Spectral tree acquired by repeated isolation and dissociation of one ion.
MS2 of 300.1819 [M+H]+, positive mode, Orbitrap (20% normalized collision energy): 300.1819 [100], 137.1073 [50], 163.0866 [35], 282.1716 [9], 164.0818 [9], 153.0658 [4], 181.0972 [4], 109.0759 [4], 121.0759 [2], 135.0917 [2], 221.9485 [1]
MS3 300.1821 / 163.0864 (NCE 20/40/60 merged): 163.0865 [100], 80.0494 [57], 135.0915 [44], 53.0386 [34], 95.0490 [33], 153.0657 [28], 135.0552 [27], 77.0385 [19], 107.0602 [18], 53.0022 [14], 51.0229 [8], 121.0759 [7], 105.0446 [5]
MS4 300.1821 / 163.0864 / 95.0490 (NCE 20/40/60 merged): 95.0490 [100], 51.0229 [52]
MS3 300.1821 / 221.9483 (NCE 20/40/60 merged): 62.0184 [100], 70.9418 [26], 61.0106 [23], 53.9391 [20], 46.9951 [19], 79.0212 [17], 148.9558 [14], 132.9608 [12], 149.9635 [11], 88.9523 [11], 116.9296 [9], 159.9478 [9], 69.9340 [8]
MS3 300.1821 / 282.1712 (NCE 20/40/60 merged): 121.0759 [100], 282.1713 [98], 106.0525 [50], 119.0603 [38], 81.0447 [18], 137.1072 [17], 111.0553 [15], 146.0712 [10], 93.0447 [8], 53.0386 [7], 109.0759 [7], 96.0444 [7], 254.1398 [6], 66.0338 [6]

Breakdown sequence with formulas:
C16H22N5O+, minus C7H11N3 gives C9H11N2O+
C16H22N5O+, minus H2O gives C16H20N5+
Give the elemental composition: C16H21N5O. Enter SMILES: CCCc1nccnc1NC(=O)c1cc(C2CC2)nn1CC.
